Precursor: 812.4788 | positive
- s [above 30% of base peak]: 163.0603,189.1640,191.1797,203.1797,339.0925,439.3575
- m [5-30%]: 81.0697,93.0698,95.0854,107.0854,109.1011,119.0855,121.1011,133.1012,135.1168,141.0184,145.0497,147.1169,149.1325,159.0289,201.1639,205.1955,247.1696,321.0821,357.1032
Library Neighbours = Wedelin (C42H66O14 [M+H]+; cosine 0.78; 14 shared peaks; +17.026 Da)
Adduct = [M+NH4]+
Neutral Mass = 794.4453
Formula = C42H66O14
Fragments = 439.3575 C30H47O2+; 339.0925 C12H19O11+; 163.0603 C6H11O5+
Np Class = Terpenoids / Triterpenoids
Smiles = CC1(C)CCC2(C(=O)O)CCC3(C)C(=CCC4C5(C)CCC(OC6OC(C(=O)O)C(O)C(OC7OC(CO)C(O)C(O)C7O)C6O)C(C)(C)C5CCC43C)C2C1
Name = Calenduloside G
Reported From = Aralia elata, Aralia armata
Instrument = Orbitrap ID-X, MSn scans merged into one pseudo-MS2
Collision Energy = NCE 15/20/40/60 merged
